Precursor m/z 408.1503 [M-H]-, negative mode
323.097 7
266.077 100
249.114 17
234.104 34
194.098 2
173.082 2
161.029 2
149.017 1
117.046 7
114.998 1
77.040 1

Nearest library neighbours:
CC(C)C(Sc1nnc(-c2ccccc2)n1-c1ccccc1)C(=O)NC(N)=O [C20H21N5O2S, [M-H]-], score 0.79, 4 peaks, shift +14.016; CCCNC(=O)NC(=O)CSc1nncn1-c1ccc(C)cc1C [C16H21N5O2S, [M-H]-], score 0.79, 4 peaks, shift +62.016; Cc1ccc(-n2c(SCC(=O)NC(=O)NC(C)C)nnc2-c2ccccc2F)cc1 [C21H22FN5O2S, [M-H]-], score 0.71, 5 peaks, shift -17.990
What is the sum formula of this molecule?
C21H23N5O2S
Any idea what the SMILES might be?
Cc1cccc(-c2nnc(SCC(=O)NC(=O)NC(C)C)n2-c2ccccc2)c1
Which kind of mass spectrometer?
Bruker timsTOF Pro 2
CE:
40 eV
Collision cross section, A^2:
200.7
